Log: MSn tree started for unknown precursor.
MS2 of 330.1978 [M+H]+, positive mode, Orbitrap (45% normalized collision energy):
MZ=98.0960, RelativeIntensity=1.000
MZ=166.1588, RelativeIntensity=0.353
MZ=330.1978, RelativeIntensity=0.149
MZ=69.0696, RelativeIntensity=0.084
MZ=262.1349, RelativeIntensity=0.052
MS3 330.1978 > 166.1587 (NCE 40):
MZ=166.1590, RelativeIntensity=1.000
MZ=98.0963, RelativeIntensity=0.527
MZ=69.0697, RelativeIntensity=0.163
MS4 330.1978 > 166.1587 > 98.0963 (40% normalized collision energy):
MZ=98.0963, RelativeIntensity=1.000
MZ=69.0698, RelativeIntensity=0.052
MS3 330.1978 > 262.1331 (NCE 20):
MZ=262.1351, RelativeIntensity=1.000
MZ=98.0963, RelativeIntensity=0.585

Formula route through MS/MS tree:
C19H25FN3O+ -(C8H5FN2O)-> C11H20N+ -(C5H8)-> C6H12N+
C19H25FN3O+ -(C2H9FO)-> C17H16N3+
{"formula": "C19H24FN3O", "smiles": "O=c1c2ccc(F)cc2ncn1CC1CCN(C2CCCC2)CC1"}
